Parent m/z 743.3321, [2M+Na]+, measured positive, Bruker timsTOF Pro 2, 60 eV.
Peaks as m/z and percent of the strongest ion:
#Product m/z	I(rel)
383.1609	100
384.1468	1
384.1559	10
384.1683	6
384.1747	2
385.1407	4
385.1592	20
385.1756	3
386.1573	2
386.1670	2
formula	C19H25ClN4O
